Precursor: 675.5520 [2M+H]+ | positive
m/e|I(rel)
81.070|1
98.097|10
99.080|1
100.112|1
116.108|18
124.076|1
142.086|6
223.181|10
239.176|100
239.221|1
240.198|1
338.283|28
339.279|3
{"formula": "C19H35N3O2", "smiles": "C1(C)CCN(C2CCC(NC(=O)N3CCCC(O)C3C)CC2)CC1", "instrument": "Bruker timsTOF Pro 2", "collision_energy": "60 eV", "ccs": "278.2"}
